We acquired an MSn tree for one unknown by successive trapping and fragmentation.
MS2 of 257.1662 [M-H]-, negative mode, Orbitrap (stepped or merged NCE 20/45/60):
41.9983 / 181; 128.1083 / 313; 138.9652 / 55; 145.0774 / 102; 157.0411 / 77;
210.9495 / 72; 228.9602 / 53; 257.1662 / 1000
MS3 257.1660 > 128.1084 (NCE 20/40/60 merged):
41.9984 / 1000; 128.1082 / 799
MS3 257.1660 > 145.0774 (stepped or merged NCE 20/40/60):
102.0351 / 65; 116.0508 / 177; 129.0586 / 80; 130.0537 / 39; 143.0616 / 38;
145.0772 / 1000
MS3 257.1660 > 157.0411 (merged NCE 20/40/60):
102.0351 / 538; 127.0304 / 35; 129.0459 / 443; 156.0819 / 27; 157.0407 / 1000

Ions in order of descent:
C16H21N2O- -(C9H7N)-> C7H14NO-
C16H21N2O- -(C7H12O)-> C9H9N2-
C16H21N2O- -(C7H16)-> C9H5N2O-
Formula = C16H22N2O
Smiles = c1(C)[nH]c2ccccc2c1NC(=O)CCC(C)(C)C
